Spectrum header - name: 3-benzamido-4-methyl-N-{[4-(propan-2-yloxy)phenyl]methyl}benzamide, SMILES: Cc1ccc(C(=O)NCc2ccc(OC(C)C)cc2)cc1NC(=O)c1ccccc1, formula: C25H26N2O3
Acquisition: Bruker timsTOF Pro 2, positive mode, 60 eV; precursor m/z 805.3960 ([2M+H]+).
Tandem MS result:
# Intense (over 30%)
107.050 / 149.096 / 238.088
